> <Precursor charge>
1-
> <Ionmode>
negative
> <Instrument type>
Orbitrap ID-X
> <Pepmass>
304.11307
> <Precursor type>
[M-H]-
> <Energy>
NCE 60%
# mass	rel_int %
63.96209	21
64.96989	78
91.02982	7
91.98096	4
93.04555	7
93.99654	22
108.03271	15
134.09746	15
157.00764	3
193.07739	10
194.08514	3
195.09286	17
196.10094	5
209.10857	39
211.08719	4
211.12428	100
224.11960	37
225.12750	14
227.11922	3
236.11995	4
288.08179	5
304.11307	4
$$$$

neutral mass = 305.1198
fragments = 211.12428 C14H15N2-; 209.10857 C14H13N2-; 195.09286 C13H11N2-; 193.07739 C13H9N2-; 134.09746 C9H12N-; 93.99654 CH4NO2S-; 64.96989 HO2S-; 63.96209 O2S-
formula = C15H19N3O2S
class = Organoheterocyclic compounds > Pyridines and derivatives > Pyridinesulfonamides
groups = aniline nitrogen; sulfonamide; benzene ring; pyridine
smiles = CNS(=O)(=O)c1cccnc1Nc1cccc(C(C)C)c1
